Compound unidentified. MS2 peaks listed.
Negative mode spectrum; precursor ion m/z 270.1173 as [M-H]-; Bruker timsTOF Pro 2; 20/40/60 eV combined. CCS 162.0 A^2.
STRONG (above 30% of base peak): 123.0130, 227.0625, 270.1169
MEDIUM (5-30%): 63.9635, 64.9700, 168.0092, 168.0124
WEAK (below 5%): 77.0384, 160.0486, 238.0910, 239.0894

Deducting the [M-H]- adduct from the precursor gives 270.1173 + 1.0073 = 271.1246 Da.
10 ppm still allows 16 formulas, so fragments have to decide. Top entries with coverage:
C11H15F2N5O +0.4 ppm, 80%
C13H21NO3S +1.3 ppm, 92%
C14H14FN5 +4.6 ppm, 75%
C13H18FNO4 +9.6 ppm, 69%
C13H21NO3S accounts for m/z 63.9635 as O2S-, something the runner-up C11H15F2N5O cannot do.
The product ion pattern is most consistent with C13H21NO3S (mass error +1.3 ppm, RDBE 4).
Reading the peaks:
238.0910 C12H16NO2S-, loss of methanol (CH4O)
227.0625 C10H13NO3S-, loss of C3H7
168.0124 C7H6NO2S-, loss of C6H14O
123.0130 C3H7O3S-, loss of C10H13N
64.9700 HO2S-, loss of C13H19NO
63.9635 O2S-, loss of C13H20NO
Candidate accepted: C(CS(=O)(=O)NC(c1ccccc1)C(C)C)OC, C13H21NO3S.
